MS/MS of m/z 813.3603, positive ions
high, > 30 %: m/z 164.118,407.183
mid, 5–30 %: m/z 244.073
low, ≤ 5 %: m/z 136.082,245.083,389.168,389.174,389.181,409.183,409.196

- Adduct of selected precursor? [2M+H]+
- From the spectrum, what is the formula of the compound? C21H22N6O3
- What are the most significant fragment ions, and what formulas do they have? 407.183 C21H23N6O3+, 244.073 C12H10N3O3+, 164.118 C9H14N3+
- Structure, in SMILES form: Cc1noc2nc(-c3ccco3)cc(C(=O)NCCc3nnc4n3CCCCC4)c12
- Instrument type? Bruker timsTOF Pro 2
- Which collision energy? 60 eV
- CCS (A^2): 261.9
